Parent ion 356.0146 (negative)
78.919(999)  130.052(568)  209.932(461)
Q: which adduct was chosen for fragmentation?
[M-H]-
So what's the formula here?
C14H16BrNO5
Class-specific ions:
78.919 = bromide
What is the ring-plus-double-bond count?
7
Structural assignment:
COc1ccc(Br)cc1CC(=O)N1CCOCC1C(=O)O
MS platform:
Bruker timsTOF Pro 2
Which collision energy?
60 eV
Collision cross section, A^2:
173.3
